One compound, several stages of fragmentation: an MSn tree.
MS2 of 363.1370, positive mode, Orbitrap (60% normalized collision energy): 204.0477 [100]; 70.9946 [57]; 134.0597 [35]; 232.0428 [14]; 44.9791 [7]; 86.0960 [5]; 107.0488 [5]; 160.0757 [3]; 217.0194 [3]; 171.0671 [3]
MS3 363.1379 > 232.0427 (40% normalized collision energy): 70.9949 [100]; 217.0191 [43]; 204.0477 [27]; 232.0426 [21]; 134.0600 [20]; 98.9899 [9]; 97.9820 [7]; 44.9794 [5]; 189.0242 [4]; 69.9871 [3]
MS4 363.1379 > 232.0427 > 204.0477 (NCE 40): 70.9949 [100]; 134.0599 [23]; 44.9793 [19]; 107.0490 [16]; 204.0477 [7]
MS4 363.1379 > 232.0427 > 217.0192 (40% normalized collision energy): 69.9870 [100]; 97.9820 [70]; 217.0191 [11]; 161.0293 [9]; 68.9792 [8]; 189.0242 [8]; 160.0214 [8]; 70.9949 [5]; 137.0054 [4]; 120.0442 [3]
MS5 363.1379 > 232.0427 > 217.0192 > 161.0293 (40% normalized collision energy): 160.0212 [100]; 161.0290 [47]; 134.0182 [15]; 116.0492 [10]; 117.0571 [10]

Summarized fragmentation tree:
C18H23N2O4S+ -(C6H13NO2)-> C12H10NO2S+ -(CO)-> C11H10NOS+
C18H23N2O4S+ -(C6H13NO2)-> C12H10NO2S+ -(CH3)-> C11H7NO2S+ -(C2O2)-> C9H7NS+
- Which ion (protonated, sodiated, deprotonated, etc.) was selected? [M+H]+
- Which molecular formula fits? C18H22N2O4S
- Inferred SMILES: COc1ccccc1-c1nc(CC(=O)NC(CC(C)C)C(=O)O)cs1
